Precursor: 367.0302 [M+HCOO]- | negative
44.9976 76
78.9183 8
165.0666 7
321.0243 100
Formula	C14H15BrN2O2
Fragments	321.0243 C14H14BrN2O2-; 165.0666 C8H9N2O2-; 78.9183 Br-
Smiles	Cn1cccc1C(O)CNC(=O)c1ccccc1Br
Instrument	Orbitrap ID-X
Collision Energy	NCE 15%
